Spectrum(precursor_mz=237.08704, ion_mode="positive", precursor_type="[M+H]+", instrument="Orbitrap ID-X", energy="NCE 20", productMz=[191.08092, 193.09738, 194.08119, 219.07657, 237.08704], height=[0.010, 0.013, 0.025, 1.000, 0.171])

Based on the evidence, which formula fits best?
C11H12N2O4
Precursor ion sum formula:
C11H13N2O4+
What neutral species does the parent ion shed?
H2O (water) to 219.07657
Top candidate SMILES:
COc1ccc(C(=O)O)cc1N1CCNC1=O
